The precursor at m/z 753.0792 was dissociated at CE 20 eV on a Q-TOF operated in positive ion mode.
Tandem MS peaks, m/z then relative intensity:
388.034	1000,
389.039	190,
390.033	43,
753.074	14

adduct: [2M+Na]+
formula: C13H11F4N3O3S
